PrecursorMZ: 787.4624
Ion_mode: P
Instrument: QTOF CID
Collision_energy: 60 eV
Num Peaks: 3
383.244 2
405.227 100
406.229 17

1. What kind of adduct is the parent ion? [2M+Na]+
2. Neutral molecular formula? C22H30N4O2
